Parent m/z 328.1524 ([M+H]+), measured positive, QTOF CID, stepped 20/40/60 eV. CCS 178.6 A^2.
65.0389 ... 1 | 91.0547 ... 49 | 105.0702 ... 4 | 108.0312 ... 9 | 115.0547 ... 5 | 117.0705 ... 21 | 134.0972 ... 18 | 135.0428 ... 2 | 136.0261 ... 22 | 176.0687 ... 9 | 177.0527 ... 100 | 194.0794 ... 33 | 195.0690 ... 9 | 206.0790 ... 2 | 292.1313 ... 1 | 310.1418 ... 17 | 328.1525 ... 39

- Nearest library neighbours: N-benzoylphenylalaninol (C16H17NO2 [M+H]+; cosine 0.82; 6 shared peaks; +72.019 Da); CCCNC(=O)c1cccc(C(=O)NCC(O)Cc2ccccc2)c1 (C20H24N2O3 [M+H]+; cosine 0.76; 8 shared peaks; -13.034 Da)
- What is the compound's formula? C15H17N7O2
- What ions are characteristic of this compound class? 91.0547 = benzyl/tropylium
- Title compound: N-(1-hydroxy-3-phenylpropan-2-yl)-5-methyl-1-(4H-1,2,4-triazol-3-yl)-1H-1,2,4-triazole-3-carboxamide
- Proposed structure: Cc1nc(C(=O)NC(CO)Cc2ccccc2)nn1-c1nnc[nH]1
